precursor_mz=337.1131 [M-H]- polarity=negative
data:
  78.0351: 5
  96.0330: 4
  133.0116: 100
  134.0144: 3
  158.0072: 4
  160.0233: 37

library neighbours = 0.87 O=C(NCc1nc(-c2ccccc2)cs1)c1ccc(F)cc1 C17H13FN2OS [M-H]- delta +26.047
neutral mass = 338.1201
formula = C18H18N4OS
groups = urea, benzene ring, pyridine, thiazole
smiles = CC(NC(=O)NCc1cccnc1)c1nc(-c2ccccc2)cs1
name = 3-[1-(4-phenyl-1,3-thiazol-2-yl)ethyl]-1-[(pyridin-3-yl)methyl]urea
instrument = Bruker timsTOF Pro 2
collision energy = 60 eV
ccs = 181.2
